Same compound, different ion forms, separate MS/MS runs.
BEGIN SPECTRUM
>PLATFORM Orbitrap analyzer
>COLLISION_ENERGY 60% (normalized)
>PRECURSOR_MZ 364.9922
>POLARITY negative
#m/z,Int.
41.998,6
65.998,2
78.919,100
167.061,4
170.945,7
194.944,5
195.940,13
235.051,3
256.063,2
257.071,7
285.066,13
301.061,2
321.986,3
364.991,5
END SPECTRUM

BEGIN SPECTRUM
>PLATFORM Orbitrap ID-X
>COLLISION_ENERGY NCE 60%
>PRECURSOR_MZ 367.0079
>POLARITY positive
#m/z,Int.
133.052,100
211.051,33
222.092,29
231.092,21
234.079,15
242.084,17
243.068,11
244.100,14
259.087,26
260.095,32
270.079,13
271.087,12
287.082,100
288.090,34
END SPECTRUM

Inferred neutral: 365.9995 from 364.9922 as [M-H]-; 366.0006 from 367.0079 as [M+H]+
1. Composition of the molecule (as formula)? C18H11BrN2O2
2. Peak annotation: from the [M-H]- precursor, 285.066 C18H9N2O2-; 257.071 C17H9N2O-; 170.945 C6H4BrO-; 78.919 Br-; 41.998 CNO-
3. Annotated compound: TCS PIM-1 1
4. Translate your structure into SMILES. N#Cc1c(-c2ccccc2)cc(-c2cc(Br)ccc2O)[nH]c1=O
